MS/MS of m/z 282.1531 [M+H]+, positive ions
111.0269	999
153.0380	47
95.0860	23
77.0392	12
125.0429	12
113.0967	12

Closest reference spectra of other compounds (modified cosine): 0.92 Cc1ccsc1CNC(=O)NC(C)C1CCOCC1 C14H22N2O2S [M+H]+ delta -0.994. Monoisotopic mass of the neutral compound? 281.1449. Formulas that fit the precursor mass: C13H17F2N5 (+2.2 ppm), C15H23NO2S (+3.1 ppm), C12H22ClF2N3 (-4.3 ppm), C11H23NO7 (-5.8 ppm), C7H20ClN9O (-7.5 ppm); 13 CHNOPSFCl formulas within 10 ppm. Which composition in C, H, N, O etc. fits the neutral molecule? C15H23NO2S. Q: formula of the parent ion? C15H24NO2S+. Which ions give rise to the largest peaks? 153.0380 C8H9OS+, 111.0269 C6H7S+. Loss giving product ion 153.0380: C7H15NO. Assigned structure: C(CC(=O)NC1(CC)CCOCC1)c1ccc(C)s1. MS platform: Bruker timsTOF Pro 2. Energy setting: 40 eV.
